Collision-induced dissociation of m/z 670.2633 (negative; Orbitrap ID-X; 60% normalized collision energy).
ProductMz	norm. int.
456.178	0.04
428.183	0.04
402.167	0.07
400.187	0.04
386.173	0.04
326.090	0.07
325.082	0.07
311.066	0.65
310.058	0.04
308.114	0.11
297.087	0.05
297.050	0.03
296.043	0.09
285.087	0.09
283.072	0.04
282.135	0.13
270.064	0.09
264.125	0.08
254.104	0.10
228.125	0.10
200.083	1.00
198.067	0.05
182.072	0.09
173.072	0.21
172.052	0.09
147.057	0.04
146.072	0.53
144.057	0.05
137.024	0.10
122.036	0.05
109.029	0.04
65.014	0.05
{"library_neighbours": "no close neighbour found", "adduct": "[M+HCOO]-", "neutral_mass": "625.2649", "formula": "C33H35N7O6", "rdbe": "20", "name": "CHMFL-BMX-078", "smiles": "c1(NC(=O)c2cnc(Nc3ccc(C)c(NC(=O)C=C)c3)nc2NC)cc(NC(=O)c2cc(OC)c(OC)c(OC)c2)ccc1C"}
